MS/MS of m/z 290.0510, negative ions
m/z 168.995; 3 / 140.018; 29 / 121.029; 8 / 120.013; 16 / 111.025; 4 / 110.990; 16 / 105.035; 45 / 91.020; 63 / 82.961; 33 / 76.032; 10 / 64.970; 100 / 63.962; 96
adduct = [M-H]-
candidate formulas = C11H14FNO5S (+2.1 ppm), C13H11FN3O2P (+3.4 ppm), C8H12F3NO7 (+5.8 ppm), C8H14N5O3PS (+9.5 ppm); 46 CHNOPSFCl formulas within 10 ppm
formula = C11H14FNO5S
precursor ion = C11H13FNO5S-
fragments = 121.029 C7H5O2-; 120.013 C3H6NO2S-; 105.035 C7H5O-; 76.032 C6H4-; 64.970 HO2S-; 63.962 O2S-
groups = carboxylic acid; methoxy; sulfonamide; benzene ring
smiles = COc1cc(C(=O)O)ccc1S(=O)(=O)N(C)CCF
name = 4-[(2-fluoroethyl)(methyl)sulfamoyl]-3-methoxybenzoic acid
instrument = Bruker timsTOF Pro 2
collision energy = 60 eV
ccs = 166.5
